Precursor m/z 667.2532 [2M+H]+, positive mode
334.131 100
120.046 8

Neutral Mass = 333.1226
Formula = C18H15N5O2
Smiles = Cc1ncccc1-c1nc(-c2cccc(-n3c(C)c[nH]c3=O)c2)no1
Instrument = Bruker timsTOF Pro 2
Collision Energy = 40 eV
Ccs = 250.0
